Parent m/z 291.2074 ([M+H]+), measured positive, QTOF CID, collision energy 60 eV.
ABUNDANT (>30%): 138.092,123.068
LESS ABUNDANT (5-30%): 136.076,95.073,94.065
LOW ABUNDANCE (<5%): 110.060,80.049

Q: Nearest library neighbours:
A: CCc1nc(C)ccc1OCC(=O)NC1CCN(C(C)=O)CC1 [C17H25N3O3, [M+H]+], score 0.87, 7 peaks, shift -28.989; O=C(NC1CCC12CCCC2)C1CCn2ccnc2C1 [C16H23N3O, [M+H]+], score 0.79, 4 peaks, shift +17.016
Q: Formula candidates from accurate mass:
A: C17H26N2O2 (+2.4 ppm), C15H31O3P (-3.3 ppm), C16H31ClO2 (-3.9 ppm), C10H23FN8O (+7.7 ppm), C14H30N2O2S (-9.2 ppm); 8 CHNOPSFCl formulas within 10 ppm
Q: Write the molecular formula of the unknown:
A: C17H26N2O2
Q: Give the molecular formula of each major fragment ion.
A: 138.092 C8H12NO+; 136.076 C8H10NO+; 123.068 C7H9NO+; 110.060 C6H8NO+; 95.073 C6H9N+; 94.065 C6H8N+
Q: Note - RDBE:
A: 6
Q: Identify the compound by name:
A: 2-[(2-ethyl-6-methylpyridin-3-yl)oxy]-N-(2-methylcyclohexyl)acetamide
Q: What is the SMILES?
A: CCc1nc(C)ccc1OCC(=O)NC1CCCCC1C
